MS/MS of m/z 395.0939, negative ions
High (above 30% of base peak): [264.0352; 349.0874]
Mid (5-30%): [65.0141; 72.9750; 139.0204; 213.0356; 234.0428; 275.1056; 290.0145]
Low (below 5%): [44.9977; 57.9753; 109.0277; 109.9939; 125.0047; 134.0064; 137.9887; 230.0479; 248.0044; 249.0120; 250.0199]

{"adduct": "[M+HCOO]-", "candidate_formulas": "C16H19ClN4OS (-3.2 ppm), C11H21F3N2O3S2 (+3.2 ppm), C13H20Cl2F4N2 (+4.9 ppm); 54 CHNOPSFCl formulas within 5 ppm", "formula": "C16H19ClN4OS", "fragments": "349.0874 C16H18ClN4OS-; 290.0145 C13H9ClN3OS-; 264.0352 C12H11ClN3S-; 72.9750 C2HOS-; 57.9753 CNS-", "rdbe": "9", "groups": "amide, thioether, benzene ring, pyrimidine, aryl chloride", "smiles": "c1(CNc2cc(SCC(=O)NCCC)ncn2)ccc(Cl)cc1", "instrument": "Orbitrap ID-X, MSn scans merged into one pseudo-MS2", "collision_energy": "NCE 15/20/40/60 merged"}
